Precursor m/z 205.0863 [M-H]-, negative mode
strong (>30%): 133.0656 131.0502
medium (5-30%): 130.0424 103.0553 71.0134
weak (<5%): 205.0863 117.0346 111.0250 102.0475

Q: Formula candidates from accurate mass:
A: C7H15ClN4O (+0.7 ppm), C6H15N4O2P (+1.5 ppm), C10H16F2S (-2.4 ppm), C12H14O3 (-3.5 ppm); 5 CHNOPSFCl formulas within 5 ppm
Q: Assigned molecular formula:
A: C12H14O3
Q: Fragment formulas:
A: 133.0656 C9H9O-, 131.0502 C9H7O-, 130.0424 C9H6O-, 103.0553 C8H7-, 71.0134 C3H3O2-
Q: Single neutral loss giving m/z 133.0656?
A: C3H4O2
Q: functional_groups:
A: carboxylic acid, benzene ring
Q: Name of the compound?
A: 2-(2,3-dihydro-1H-inden-5-yloxy)propanoic acid
Q: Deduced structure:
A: CC(Oc1ccc2c(c1)CCC2)C(=O)O
Q: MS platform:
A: Orbitrap ID-X, MSn scans merged into one pseudo-MS2
Q: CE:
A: stepped or merged NCE 20/30/40/60
